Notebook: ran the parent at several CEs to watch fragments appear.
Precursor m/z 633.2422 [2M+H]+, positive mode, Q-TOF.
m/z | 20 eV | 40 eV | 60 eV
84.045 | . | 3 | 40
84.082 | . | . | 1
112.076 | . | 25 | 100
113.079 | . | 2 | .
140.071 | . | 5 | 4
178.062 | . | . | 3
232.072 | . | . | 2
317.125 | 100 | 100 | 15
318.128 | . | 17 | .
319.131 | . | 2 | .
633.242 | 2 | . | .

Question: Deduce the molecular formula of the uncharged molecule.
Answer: C15H16N4O4
Question: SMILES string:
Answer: CCN1CC(c2nc(-c3cc([N+](=O)[O-])ccc3C)no2)CC1=O
